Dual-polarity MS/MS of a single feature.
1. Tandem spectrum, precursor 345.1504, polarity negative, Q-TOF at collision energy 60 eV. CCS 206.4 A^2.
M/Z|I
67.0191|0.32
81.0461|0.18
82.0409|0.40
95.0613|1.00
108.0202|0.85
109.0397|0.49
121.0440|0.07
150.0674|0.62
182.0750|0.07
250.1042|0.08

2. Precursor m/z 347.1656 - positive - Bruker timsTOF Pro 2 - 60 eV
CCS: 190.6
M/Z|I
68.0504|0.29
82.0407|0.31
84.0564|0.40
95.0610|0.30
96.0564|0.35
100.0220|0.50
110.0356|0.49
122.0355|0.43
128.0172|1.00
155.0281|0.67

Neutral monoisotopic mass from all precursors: 346.1577 from 345.1504 as [M-H]-; 346.1583 from 347.1656 as [M+H]+.
- State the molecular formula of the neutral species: C16H22N6OS
- Identify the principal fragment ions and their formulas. from the [M+H]+ precursor, 122.0355 C5H4N3O+, 110.0356 C4H4N3O+, 96.0564 C4H6N3+, 84.0564 C3H6N3+, 82.0407 C3H4N3+
- Canonical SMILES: O=C(Nc1cn[nH]c1)C1CCN(c2nc(C3CCCCC3)ns2)C1
- Which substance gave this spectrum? 1-(3-cyclohexyl-1,2,4-thiadiazol-5-yl)-N-(1H-pyrazol-4-yl)pyrrolidine-3-carboxamide
